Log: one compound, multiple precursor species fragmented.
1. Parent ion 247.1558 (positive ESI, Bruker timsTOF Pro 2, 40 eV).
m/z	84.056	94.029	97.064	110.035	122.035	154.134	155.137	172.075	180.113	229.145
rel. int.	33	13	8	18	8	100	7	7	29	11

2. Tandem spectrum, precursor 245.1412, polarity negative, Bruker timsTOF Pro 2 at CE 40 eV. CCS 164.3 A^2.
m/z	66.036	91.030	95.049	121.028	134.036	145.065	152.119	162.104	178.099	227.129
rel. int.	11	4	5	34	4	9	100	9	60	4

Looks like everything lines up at 246.1485 from 247.1558 as [M+H]+; 246.1485 from 245.1412 as [M-H]- neutral.
FORMULA	C13H18N4O
FRAGMENTS	from the [M+H]+ precursor, 180.113 C9H14N3O+; 154.134 C8H16N3+; 110.035 C4H4N3O+; 94.029 C5H4NO+; 84.056 C3H6N3+
SMILES	CC(C)CCc1cc(NC(=O)c2ccc[nH]2)[nH]n1
